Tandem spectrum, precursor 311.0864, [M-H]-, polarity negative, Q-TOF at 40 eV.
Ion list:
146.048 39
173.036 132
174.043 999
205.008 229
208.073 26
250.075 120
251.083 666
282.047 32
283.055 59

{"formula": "C17H16N2O2S", "fragments": "251.083 C15H11N2O2-, 205.008 C9H5N2O2S-, 174.043 C9H6N2O2-", "groups": "thioether, benzene ring, pyrimidine", "smiles": "CCSCc1nc2ccc(Oc3ccccc3)cc2c(=O)[nH]1", "name": "2-[(ethylsulfanyl)methyl]-6-phenoxy-3,4-dihydroquinazolin-4-one"}
